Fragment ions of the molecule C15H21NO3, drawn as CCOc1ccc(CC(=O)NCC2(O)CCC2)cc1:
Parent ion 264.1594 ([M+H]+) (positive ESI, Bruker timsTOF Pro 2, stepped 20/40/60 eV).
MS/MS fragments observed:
246.150   33 "C15H20NO2+"
180.102   2 "C10H14NO2+"
135.081   33 "C9H11O+"
107.050   100 "C7H7O+"
84.081   55 "C5H10N+"
79.055   3 "C6H7+"
77.039   15 "C6H5+"
67.054   4 "C5H7+"
Ion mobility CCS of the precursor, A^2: 167.0
